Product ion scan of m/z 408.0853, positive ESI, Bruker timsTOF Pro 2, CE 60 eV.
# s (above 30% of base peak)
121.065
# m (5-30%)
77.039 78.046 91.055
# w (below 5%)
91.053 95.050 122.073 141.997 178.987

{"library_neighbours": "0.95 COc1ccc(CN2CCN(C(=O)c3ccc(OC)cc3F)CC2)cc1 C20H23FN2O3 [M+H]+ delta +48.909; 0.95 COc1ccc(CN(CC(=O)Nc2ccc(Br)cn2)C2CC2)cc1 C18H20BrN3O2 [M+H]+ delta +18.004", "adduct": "[M+Na]+", "neutral_mass": "385.0959", "formula": "C18H18F3NO3S", "fragments": "121.065 C8H9O+; 78.046 C6H6+; 77.039 C6H5+", "smiles": "COc1ccc(CN(C2CC2)S(=O)(=O)c2ccccc2C(F)(F)F)cc1", "name": "N-cyclopropyl-N-[(4-methoxyphenyl)methyl]-2-(trifluoromethyl)benzene-1-sulfonamide"}
